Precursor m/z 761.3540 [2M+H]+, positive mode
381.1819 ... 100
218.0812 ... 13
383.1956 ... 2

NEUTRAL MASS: 380.1736
FORMULA: C22H24N2O4
PRECURSOR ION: C44H49N4O8+
GROUPS: amide; benzene ring; morpholine; pyrrolidine
SMILES: O=C(c1ccc(C(=O)N2CCC(Oc3ccccc3)C2)cc1)N1CCOCC1
INSTRUMENT: Bruker timsTOF Pro 2
COLLISION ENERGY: 40 eV
CCS: 284.3
